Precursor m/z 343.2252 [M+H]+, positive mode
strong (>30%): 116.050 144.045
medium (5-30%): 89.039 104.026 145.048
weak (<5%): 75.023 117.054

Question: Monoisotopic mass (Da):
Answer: 342.2168
Question: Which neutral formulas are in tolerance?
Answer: C18H26N6O (+3.3 ppm), C18H34N2S2 (+4.6 ppm), C13H32FN4O3P (-4.9 ppm); 25 CHNOPSFCl formulas within 10 ppm
Question: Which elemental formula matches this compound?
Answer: C18H26N6O
Question: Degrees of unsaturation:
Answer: 9
Question: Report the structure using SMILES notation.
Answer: O=C(NCCCN1CCCN(C)CC1)c1ccc(-n2ccnn2)cc1
Question: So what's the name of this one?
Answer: N-[3-(4-methyl-1,4-diazepan-1-yl)propyl]-4-(1H-1,2,3-triazol-1-yl)benzamide
Question: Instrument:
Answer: Bruker timsTOF Pro 2
Question: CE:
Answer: 60 eV
